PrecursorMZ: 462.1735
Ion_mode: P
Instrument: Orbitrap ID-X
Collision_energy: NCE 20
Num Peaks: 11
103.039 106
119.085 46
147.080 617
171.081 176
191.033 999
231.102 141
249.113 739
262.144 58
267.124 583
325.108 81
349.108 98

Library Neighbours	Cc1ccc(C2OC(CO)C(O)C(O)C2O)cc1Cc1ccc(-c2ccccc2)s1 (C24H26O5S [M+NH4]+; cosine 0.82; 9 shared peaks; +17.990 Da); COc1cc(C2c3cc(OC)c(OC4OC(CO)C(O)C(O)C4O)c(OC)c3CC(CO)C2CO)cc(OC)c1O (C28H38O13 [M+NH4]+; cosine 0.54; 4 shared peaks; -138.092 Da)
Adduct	[M+NH4]+
Candidate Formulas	C12H17F5N10O3 (-1.9 ppm), C24H25FO5S (-2.2 ppm), C28H25FS2 (+3.4 ppm), C19H29Cl2F3N2S (+3.6 ppm), C14H28F4N2O5S2 (+4.7 ppm); 133 CHNOPSFCl formulas within 5 ppm
Formula	C24H25FO5S
Precursor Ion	C24H29FNO5S+
Fragments	267.124 C14H19O5+; 191.033 C11H8FS+; 171.081 C12H11O+; 147.080 C10H11O+; 103.039 C4H7O3+
Rdbe	12
Groups	alcohol; benzene ring; thiophene; aryl fluoride
Smiles	c1cc(F)ccc1-c1ccc(Cc2cc(C3OC(CO)C(O)C(O)C3O)ccc2C)s1
Name	Canagliflozin
